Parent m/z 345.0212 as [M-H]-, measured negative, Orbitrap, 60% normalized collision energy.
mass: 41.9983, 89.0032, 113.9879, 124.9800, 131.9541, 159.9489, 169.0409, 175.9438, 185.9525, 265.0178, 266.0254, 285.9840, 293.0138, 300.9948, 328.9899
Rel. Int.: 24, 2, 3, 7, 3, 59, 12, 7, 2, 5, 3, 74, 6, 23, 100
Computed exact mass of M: 346.0276
What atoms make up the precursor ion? C17H11Cl2N2O2-
Base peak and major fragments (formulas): 328.9899 C16H7Cl2N2O2-; 159.9489 C6H2Cl2O-; 41.9983 CNO-
State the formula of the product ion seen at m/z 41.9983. CNO-
What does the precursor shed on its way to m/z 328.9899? CH4
Motif-indicating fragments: 41.9983 = cyanate
Chemical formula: C17H12Cl2N2O2
RDBE: 12
Functional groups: amide, methoxy, benzene ring, pyridine, aryl chloride
Structure, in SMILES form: COc1c(Cl)cc(C(=O)Nc2cccc3ncccc23)cc1Cl
